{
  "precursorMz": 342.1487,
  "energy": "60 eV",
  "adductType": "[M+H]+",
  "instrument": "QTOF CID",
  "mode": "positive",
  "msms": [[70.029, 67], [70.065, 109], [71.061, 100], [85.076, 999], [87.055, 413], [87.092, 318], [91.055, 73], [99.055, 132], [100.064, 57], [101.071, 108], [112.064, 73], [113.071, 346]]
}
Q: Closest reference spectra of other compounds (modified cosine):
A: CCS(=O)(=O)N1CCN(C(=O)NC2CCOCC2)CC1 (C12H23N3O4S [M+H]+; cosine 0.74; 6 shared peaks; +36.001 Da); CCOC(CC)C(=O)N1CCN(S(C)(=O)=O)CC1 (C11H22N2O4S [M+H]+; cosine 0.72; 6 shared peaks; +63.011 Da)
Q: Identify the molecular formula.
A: C15H23N3O4S
Q: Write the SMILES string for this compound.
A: N(CCOc1ccc(C)cc1)C(=O)N1CCN(S(C)(=O)=O)CC1
